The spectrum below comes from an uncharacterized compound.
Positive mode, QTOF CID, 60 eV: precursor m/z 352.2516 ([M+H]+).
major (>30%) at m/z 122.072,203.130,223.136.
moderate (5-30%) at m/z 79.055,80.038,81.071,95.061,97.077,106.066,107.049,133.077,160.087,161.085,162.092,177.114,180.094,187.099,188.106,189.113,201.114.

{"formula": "C18H30FN5O", "name": "4-[(2S,4S)-4-fluoro-2-{[(4-methoxycyclohexyl)amino]methyl}pyrrolidin-1-yl]-N,N-dimethylpyrimidin-2-amine", "smiles": "COC1CCC(NCC2CC(F)CN2c2ccnc(N(C)C)n2)CC1"}
